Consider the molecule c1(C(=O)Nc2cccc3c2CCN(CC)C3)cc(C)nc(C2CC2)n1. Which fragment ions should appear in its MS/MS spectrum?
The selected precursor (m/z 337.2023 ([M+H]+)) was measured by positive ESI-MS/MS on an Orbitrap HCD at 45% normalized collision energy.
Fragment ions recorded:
m/z = 58.0648; 68.0491; 133.0756; 135.0913; 157.0645; 185.1072; 203.1176; 262.1339; 274.1340; 280.1446; 292.1447; 337.2022
int = 36; 4; 100; 27; 5; 8; 33; 23; 86; 32; 18; 16
assignment = C3H8N+; C4H6N+; C8H9N2+; C8H11N2+; -; C12H13N2+; C12H15N2O+; C17H16N3+; C18H16N3+; C17H18N3O+; C18H18N3O+; C20H25N4O+
